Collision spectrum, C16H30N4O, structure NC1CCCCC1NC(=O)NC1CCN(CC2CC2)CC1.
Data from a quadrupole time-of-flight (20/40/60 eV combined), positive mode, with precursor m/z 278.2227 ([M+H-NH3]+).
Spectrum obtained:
(79.055, 3)[C6H7+] (81.070, 3)[C6H9+] (84.082, 3)[C5H10N+] (98.098, 3)[C6H12N+] (127.087, 5)[C6H11N2O+] (138.128, 13)[C9H16N+] (139.087, 5)[C7H11N2O+] (155.155, 19)[C9H19N2+] (181.135, 100)[C10H17N2O+] (278.222, 26)[C16H28N3O+]
Collision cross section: 172.0
